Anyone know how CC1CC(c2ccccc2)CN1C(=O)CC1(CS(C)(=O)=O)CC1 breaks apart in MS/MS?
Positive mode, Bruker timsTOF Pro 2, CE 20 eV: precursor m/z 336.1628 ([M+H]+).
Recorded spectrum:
+++ >30%: [336.163; 256.170]
++ 5-30%: [162.128; 145.102; 188.108; 175.043; 147.048]
